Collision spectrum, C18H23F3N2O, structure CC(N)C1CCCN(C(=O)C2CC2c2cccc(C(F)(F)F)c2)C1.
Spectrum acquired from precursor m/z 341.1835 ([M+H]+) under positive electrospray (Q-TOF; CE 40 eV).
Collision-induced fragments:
[213.053,100]; [193.047,55]; [112.113,46]; [144.058,24]; [195.042,23]; [185.058,19]; [165.052,13]; [223.048,12]; [127.055,6]; [324.157,3]
Ion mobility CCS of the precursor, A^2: 184.4
